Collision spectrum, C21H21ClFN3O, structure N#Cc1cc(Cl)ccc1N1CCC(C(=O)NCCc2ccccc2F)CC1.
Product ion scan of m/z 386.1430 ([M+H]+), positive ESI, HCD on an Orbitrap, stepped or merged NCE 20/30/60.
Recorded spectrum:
55.0542 103
103.0541 58
123.0603 140
140.0261 71
140.0868 62
163.0057 54
165.0214 61
167.0729 104
183.0917 41
184.0994 47
191.0370 44
194.0838 50
202.0418 62
203.0370 25
217.0527 35
218.0606 51
219.0684 195
229.0527 121
247.0631 999
386.1426 136
